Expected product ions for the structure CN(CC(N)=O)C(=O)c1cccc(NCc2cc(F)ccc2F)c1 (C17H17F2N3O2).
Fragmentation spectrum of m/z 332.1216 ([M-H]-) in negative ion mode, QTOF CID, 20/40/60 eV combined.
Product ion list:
93.015 [48] [C6H2F-];
113.020 [39] [C6H3F2-];
161.077 [4];
175.087 [8] [C10H11N2O-];
185.056 [2];
188.081 [5] [C10H10N3O-];
216.112 [5];
218.094 [100] [C11H12N3O2-];
289.115 [24] [C16H15F2N2O-];
312.117 [5] [C17H15FN3O2-];
332.122 [45] [C17H16F2N3O2-]
Collision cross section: 175.2
